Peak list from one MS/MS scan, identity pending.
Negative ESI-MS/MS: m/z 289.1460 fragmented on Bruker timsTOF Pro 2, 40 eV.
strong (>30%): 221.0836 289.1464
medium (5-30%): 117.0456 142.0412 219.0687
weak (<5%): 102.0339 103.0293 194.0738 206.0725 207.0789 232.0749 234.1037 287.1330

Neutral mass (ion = [M-H]-): 289.1460 + 1.0073 = 290.1533 Da.
Q: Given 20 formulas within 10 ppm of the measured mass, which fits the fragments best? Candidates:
C18H18N4 +0.4 ppm, 100%
C8H16F2N10 +1.8 ppm, 90%
C17H23ClN2 -5.9 ppm, 90%
Preferred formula C18H18N4 -- +0.4 ppm, RDBE 12, strongest fragment support.
Here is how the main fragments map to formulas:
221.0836 C13H9N4-, loss of C5H8
219.0687 C13H7N4-, loss of C5H10
206.0725 C13H8N3-, loss of C5H9N
142.0412 C8H4N3-, loss of C10H13N
Fragment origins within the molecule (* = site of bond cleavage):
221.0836 *Nc1nc(-c2cccnc2)nc2ccccc12
219.0687 *Nc1nc(-c2cccnc2)nc2ccccc12
206.0725 *c1nc(-c2cccnc2)nc2ccccc12
142.0412 *Nc1nc(*)nc2ccccc12
Hence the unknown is c1cncc(-c2nc(NC3CCCC3)c3ccccc3n2)c1, corresponding to C18H18N4.
